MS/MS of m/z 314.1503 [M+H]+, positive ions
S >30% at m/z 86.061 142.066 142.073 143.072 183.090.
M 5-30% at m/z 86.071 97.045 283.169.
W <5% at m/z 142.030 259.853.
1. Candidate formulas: C8H21FN7O3P (+0.9 ppm), C17H19N3O3 (+1.2 ppm), C14H23N3O3S (-9.5 ppm); 35 CHNOPSFCl formulas within 10 ppm
2. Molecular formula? C17H19N3O3
3. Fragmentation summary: 142.073 C6H10N2O2+, 142.066 C10H8N+, 86.061 C4H8NO+
4. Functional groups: amide; benzene ring; pyridine; morpholine
5. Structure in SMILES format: C1(C(=O)NCc2ccc3ncccc3c2)COCCN1C(C)=O
6. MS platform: Bruker timsTOF Pro 2
7. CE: 40 eV
8. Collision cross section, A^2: 200.5
